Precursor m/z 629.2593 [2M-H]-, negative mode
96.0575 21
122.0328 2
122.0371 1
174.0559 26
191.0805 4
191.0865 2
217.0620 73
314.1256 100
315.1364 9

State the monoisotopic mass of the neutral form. 315.1331. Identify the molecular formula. C15H17N5O3. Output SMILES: CC(NC(=O)NCc1cc[nH]n1)c1ccc2c(c1)NC(=O)CO2. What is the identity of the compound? 1-[1-(3-oxo-3,4-dihydro-2H-1,4-benzoxazin-6-yl)ethyl]-3-[(1H-pyrazol-3-yl)methyl]urea. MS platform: Bruker timsTOF Pro 2. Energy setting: 40 eV. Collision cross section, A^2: 229.5.
